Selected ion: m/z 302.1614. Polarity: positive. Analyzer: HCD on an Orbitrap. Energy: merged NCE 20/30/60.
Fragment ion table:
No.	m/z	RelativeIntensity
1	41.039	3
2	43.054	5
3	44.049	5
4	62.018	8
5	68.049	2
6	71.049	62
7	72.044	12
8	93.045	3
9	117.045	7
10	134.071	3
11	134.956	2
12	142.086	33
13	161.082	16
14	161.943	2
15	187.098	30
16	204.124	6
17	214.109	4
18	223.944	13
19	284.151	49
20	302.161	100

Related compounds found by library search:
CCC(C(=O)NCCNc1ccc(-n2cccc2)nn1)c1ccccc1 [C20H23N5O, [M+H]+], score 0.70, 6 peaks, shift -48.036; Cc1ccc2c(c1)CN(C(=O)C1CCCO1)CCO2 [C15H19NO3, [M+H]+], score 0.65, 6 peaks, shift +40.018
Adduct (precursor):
[M+H]+
Molecular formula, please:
C15H19N5O2
Annotated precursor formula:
C15H20N5O2+
Connectivity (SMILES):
O=C(NCCNc1cc(-n2cccc2)ncn1)C1CCCO1
